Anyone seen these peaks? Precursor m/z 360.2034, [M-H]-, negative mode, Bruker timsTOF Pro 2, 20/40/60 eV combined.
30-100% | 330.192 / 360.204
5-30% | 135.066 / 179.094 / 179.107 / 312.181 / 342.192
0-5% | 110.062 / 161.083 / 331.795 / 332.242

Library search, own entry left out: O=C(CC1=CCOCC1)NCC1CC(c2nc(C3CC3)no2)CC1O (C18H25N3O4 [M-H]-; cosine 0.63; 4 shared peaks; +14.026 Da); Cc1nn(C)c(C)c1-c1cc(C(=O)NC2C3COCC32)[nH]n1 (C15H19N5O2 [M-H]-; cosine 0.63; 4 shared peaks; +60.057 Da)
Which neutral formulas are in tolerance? C13H28ClN9O (+0.4 ppm), C16H29F2N5S (-1.4 ppm), C18H27N5O3 (-2.0 ppm), C12H29F2N5O5 (-8.3 ppm), C16H24FN9 (-8.8 ppm); 27 CHNOPSFCl formulas within 10 ppm
So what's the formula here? C18H27N5O3
Annotated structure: CN(C)c1cc(N2CC(O)CC2CNC(=O)CC2=CCOCC2)ncn1
